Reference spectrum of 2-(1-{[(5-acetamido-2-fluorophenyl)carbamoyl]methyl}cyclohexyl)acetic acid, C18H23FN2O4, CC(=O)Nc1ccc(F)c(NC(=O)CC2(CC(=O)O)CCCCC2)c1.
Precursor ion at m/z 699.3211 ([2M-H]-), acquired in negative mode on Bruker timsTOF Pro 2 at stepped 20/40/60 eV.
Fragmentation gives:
137.0977	6	C9H13O-
167.0628	24	C8H8FN2O-
181.0863	5	C10H13O3-
285.1617	9
349.1575	100	C18H22FN2O4-
